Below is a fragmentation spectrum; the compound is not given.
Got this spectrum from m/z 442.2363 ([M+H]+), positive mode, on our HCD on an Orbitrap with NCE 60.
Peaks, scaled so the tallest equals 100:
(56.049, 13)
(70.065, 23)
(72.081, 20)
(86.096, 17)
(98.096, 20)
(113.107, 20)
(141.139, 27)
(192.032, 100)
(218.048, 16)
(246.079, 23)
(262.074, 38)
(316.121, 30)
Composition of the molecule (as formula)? C24H32ClN5O. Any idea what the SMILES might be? CC(C)N1CCN(CC#CCOC2CCN(c3ncnc4ccc(Cl)cc34)CC2)CC1. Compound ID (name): 6-chloro-4-[4-({4-[4-(propan-2-yl)piperazin-1-yl]but-2-yn-1-yl}oxy)piperidin-1-yl]quinazoline.
